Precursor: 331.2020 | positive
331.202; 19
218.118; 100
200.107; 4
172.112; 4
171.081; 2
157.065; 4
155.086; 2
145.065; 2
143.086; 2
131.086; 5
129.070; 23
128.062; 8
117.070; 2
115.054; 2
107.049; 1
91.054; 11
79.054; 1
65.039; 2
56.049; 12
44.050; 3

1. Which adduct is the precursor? [M+H]+
2. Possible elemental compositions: C12H26N8OS (-0.9 ppm), C19H26N2O3 (+1.2 ppm), C17H28F2N2S (+1.8 ppm), C13H27N6O2P (+4.3 ppm); 15 CHNOPSFCl formulas within 5 ppm
3. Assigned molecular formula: C19H26N2O3
4. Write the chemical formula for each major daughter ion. 218.118 C13H16NO2+; 172.112 C12H14N+; 157.065 C11H9O+; 131.086 C10H11+; 129.070 C10H9+; 128.062 C10H8+; 91.054 C7H7+; 56.049 C3H6N+
5. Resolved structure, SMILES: CC(C(=O)NC1CCCC1)N1CC(C(=O)O)C(c2ccccc2)C1
6. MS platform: Orbitrap ID-X, MSn scans merged into one pseudo-MS2
7. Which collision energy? NCE 20/30/40/60 merged
